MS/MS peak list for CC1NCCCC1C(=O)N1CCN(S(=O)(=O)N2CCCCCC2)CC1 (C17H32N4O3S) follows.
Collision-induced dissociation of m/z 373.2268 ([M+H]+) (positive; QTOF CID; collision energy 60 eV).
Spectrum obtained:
above 30% of base peak	98.0971
5-30%	82.0657, 85.0768, 100.1126, 112.0762, 113.0839, 114.0919, 126.0920, 140.1081, 149.0388, 167.1185, 330.1856
CCS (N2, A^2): 188.5
